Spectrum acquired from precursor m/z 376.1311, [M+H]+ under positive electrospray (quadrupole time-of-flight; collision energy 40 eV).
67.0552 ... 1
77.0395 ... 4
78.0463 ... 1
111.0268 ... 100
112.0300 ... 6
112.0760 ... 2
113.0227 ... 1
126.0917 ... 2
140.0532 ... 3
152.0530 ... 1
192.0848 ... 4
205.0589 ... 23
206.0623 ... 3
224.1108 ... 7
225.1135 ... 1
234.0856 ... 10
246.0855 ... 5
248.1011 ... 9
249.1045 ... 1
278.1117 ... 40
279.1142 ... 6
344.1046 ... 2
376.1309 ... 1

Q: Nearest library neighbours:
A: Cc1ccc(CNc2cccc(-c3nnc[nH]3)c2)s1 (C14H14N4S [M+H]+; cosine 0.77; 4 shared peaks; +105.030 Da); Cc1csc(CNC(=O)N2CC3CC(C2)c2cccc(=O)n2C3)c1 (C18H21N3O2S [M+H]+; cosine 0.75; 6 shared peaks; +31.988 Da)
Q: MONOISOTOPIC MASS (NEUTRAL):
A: 375.1228
Q: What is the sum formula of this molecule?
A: C16H20F3N3O2S
Q: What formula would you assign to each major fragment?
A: 248.1011 C10H13F3N3O+; 246.0855 C10H11F3N3O+; 234.0856 C9H11F3N3O+; 224.1108 C12H18NOS+; 205.0589 C8H8F3N2O+; 140.0532 C7H10NS+; 111.0268 C6H7S+
Q: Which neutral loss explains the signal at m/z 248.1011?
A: C6H8OS
Q: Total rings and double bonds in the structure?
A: 7
Q: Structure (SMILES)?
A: COC1(c2nc(CC(F)(F)F)no2)CCN(CCc2cccs2)CC1
